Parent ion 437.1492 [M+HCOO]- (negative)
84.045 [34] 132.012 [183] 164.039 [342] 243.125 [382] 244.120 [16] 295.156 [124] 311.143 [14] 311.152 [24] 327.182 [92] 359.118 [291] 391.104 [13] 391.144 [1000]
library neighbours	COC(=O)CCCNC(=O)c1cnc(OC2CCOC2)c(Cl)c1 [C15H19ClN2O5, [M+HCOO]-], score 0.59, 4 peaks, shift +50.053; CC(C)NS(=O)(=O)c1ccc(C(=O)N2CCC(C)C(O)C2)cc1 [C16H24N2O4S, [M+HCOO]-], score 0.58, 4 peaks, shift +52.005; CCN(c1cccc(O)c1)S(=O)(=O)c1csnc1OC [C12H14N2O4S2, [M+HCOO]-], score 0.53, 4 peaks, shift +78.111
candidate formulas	C11H18F6N8O (+0.6 ppm), C18H24N4O4S (-2.1 ppm), C13H19F3N8O3 (-5.7 ppm); 134 CHNOPSFCl formulas within 10 ppm
formula	C18H24N4O4S
smiles	COC1CS(=O)(=O)CC1NC(=O)Nc1cnn(-c2ccccc2)c1C(C)C
instrument	Bruker timsTOF Pro 2
collision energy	20 eV
ccs	207.9
